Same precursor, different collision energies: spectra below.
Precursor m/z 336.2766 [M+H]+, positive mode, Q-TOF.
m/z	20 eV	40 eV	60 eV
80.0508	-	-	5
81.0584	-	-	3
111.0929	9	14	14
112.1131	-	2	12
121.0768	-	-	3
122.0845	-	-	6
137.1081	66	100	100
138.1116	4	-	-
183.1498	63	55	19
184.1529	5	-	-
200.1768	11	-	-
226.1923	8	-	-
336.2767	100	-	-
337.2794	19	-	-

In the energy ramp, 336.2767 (C18H34N5O+) starts as the base peak and 137.1081 (C8H13N2+) ends as it.
Fragment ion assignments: 200.1768 C10H22N3O+; 183.1498 C10H19N2O+; 137.1081 C8H13N2+; 112.1131 C7H14N+; 111.0929 C6H11N2+
Anyone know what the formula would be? C18H33N5O
Any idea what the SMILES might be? Cc1nn(C)c(C)c1C(C)NC(=O)NCCCN1CCC(C)CC1
